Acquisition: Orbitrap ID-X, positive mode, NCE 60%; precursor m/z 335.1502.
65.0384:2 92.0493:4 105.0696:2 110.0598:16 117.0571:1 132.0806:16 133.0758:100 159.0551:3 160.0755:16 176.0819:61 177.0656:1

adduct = [M+H]+
candidate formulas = C19H18N4O2 (-0.2 ppm), C15H23FO7 (+0.4 ppm), C14H21F3N4S (-2.9 ppm); 28 CHNOPSFCl formulas within 5 ppm
formula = C19H18N4O2
precursor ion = C19H19N4O2+
rdbe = 13
smiles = N(C(=O)c1cnc2ccc(C)cn12)C(C)c1ccc2c(c1)CC(=O)N2
